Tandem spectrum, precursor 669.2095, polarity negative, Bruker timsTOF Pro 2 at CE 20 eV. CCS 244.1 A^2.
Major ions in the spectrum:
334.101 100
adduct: [2M-H]-
formula: C16H15F2N3O3
